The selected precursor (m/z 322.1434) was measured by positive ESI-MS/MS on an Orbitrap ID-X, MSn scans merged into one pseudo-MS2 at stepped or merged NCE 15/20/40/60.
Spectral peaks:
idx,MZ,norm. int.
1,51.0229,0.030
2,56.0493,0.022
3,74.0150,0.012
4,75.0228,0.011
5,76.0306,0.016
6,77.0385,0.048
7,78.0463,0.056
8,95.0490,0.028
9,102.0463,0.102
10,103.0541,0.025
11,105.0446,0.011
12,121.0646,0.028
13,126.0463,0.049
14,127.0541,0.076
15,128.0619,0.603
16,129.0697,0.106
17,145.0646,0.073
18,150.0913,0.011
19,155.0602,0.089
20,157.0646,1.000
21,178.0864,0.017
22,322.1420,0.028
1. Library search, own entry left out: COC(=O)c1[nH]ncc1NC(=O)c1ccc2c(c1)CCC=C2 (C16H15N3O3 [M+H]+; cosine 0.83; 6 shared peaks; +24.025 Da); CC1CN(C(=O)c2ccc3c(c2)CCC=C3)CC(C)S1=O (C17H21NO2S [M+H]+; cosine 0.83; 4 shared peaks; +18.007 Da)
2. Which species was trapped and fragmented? [M+H]+
3. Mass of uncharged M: 321.1365
4. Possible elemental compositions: C18H21F2NS (-0.5 ppm), C20H19NO3 (-1.2 ppm), C14H20N5O2P (+2.1 ppm); 20 CHNOPSFCl formulas within 5 ppm
5. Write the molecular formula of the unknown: C20H19NO3
6. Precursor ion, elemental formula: C20H20NO3+
7. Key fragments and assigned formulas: 157.0646 C11H9O+; 129.0697 C10H9+; 128.0619 C10H8+
8. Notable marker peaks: 77.0385 = phenyl
9. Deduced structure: CC(Oc1ccccc1)C(=O)NCc1ccc(-c2ccoc2)cc1
10. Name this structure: N-(4-(furan-3-yl)benzyl)-2-phenoxypropanamide
